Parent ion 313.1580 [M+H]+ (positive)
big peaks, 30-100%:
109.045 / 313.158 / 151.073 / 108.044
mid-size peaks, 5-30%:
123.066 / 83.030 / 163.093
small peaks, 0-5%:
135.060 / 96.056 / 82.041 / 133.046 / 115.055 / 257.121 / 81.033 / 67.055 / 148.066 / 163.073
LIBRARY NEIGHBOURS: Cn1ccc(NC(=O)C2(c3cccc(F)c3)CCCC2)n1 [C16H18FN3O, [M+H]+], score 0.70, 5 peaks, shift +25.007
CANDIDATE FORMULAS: C15H24N2O3S (-0.1 ppm), C13H26FO5P (+1.7 ppm), C16H17FN6 (+2.7 ppm), C12H25FN2O4S (-3.8 ppm), C15H21FN2O4 (+7.0 ppm); 36 CHNOPSFCl formulas within 10 ppm
FORMULA: C16H17FN6
FRAGMENTS: 163.093 C11H12F+; 151.073 C5H7N6+; 135.060 C9H8F+; 109.045 C7H6F+
RDBE: 11
NAME: N-{[1-(3-fluorophenyl)cyclobutyl]methyl}-3-methyl-3H-[1,2,3]triazolo[4,5-d]pyrimidin-7-amine
SMILES: Cn1nnc2c(NCC3(c4cccc(F)c4)CCC3)ncnc21
INSTRUMENT: Bruker timsTOF Pro 2
COLLISION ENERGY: 20/40/60 eV combined
CCS: 168.1
